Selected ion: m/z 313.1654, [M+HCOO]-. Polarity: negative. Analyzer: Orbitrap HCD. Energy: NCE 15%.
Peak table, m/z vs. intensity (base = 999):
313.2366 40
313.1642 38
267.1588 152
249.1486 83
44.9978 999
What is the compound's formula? C15H24O4. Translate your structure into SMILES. C1(C)C(O)CC(C(=C)C)C12CC(O)C1(C)OC1C2O.
